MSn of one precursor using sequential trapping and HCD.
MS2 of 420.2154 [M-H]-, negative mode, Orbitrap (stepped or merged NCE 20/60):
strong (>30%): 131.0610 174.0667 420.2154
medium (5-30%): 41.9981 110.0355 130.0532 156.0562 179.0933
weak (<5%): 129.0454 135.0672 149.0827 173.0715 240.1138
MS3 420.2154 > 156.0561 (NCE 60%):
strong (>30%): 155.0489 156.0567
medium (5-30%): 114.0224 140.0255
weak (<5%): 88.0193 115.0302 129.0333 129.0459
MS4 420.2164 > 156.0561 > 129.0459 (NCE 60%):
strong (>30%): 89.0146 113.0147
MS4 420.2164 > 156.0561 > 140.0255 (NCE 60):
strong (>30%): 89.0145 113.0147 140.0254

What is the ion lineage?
C22H26N7O2- -(C13H20N4O2)-> C9H6N3- -(CHN)-> C8H5N2-
C22H26N7O2- -(C13H20N4O2)-> C9H6N3- -(CH4)-> C8H2N3-
Formula: C22H27N7O2
Smiles: Cc1nc2c(C(=O)NC3CCCN(c4cc(N5CCOCC5)ncn4)C3)cccc2[nH]1
